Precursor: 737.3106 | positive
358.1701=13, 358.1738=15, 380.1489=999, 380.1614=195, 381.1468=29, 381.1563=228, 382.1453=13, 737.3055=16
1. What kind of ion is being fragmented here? [2M+Na]+
2. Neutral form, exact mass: 357.1601
3. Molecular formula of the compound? C18H20FN5O2
4. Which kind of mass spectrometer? Bruker timsTOF Pro 2
5. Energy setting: 20 eV
6. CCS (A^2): 260.2
